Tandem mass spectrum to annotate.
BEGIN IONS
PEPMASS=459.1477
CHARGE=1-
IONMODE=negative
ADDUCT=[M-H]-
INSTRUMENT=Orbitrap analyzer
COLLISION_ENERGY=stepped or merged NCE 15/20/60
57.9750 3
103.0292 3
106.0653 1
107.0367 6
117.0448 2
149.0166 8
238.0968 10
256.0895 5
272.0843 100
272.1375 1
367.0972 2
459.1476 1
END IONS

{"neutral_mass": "460.1569", "precursor_ion": "C25H23N4O3S-", "fragments": "238.0968 C14H12N3O-; 149.0166 C7H5N2S-; 103.0292 C6H3N2-", "formula": "C25H24N4O3S", "rdbe": "16", "groups": "amide; lactam; methoxy; benzene ring; pyridine", "smiles": "COc1ccc(N2C(=O)C(CC(=O)Nc3cccc(C)c3)N(Cc3ccncc3)C2=S)cc1"}
